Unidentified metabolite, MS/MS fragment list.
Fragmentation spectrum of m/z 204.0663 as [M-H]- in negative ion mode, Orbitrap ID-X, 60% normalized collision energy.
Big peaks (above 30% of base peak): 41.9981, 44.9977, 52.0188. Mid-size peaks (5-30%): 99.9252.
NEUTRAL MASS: 205.0739
FORMULA: C11H11NO3
RDBE: 7
CLASS: Carboxylic acids and derivatives / Amino acids, peptides, and analogues
NAME: Cinnamoylglycine
SMILES: OC(=O)CNC(=O)C=Cc1ccccc1
